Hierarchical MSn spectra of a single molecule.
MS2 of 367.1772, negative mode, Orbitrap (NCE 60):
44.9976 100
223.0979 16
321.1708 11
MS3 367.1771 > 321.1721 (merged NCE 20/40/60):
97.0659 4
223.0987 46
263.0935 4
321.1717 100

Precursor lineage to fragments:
C20H23N4O3- -(CH2O2)-> C19H21N4O-
- Anyone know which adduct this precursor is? [M+HCOO]-
- Identify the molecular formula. C19H22N4O
- Which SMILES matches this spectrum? Cc1c(-c2cccc(NC(=O)CC(C)(C)C)c2)nc2ncccn12
